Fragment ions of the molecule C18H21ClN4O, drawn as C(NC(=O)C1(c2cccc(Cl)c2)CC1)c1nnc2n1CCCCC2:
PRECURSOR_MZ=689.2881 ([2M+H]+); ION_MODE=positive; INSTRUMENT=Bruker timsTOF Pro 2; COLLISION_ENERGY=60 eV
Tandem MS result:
abundant (>30%)	345.1485 [C18H22ClN4O+]
less abundant (5-30%)	151.0308 [C9H8Cl+]; 150.1033 [C8H12N3+]
low abundance (<5%)	179.0274 [C10H8ClO+]
Ion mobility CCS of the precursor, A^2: 252.9
